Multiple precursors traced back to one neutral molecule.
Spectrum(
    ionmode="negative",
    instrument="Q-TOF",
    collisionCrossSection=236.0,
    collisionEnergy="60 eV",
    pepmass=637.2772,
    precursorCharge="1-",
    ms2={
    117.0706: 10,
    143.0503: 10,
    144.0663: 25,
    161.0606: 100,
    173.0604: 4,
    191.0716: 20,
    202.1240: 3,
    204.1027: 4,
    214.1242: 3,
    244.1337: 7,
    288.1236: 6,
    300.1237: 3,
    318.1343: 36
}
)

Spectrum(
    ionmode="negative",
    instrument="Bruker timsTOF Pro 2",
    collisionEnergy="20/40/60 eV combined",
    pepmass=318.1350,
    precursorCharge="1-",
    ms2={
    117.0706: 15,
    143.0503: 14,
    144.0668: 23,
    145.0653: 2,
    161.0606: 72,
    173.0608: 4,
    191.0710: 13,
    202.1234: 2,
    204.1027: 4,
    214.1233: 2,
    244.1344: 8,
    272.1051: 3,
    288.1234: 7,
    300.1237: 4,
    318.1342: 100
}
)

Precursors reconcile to 319.1422 from 637.2772 as [2M-H]-, 319.1423 from 318.1350 as [M-H]-.
- Which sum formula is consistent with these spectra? C17H21NO5
- Key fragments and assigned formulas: from the [2M-H]- precursor, 318.1343 C17H20NO5-, 191.0716 C11H11O3-, 161.0606 C10H9O2-, 144.0663 C6H10NO3-, 117.0706 C9H9-
- 2D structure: O=C(O)CC1CN(C(=O)CC2OCCc3ccccc32)CCO1
